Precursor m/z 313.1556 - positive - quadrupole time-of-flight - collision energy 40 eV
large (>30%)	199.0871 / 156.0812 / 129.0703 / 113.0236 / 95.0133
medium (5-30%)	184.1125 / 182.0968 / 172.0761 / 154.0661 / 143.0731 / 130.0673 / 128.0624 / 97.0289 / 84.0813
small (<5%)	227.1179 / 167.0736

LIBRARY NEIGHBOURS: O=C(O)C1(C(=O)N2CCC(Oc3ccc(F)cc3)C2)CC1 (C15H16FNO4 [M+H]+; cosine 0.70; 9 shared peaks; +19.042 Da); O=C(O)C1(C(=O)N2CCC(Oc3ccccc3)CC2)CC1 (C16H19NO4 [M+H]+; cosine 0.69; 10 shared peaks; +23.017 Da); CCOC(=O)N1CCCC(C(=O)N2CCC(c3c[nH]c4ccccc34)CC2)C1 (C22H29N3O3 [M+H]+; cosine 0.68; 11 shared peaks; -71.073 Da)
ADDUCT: [M+H]+
CANDIDATE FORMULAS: C10H22ClFN6O2 (+2.1 ppm), C18H20N2O3 (+3.0 ppm), C9H25N6O2PS (-4.5 ppm), C18H20F4 (-5.7 ppm); 36 CHNOPSFCl formulas within 10 ppm
FORMULA: C18H20N2O3
SMILES: O=C(O)C1(C(=O)N2CCC(c3c[nH]c4ccccc34)CC2)CC1
